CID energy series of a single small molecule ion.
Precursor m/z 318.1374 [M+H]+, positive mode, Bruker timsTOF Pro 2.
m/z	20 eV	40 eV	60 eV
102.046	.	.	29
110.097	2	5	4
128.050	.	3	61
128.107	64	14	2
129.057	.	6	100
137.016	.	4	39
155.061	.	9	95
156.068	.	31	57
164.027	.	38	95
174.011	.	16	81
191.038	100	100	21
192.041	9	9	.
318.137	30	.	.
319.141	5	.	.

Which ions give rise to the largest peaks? 191.038 C10H8ClN2+, 174.011 C10H5ClN+, 156.068 C10H8N2+, 155.061 C10H7N2+, 128.107 C7H14NO+, 128.050 C9H6N+
Formula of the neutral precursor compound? C17H20ClN3O
Deduced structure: Clc1cccc(-c2n[nH]cc2CN2CC(C3CCOC3)C2)c1
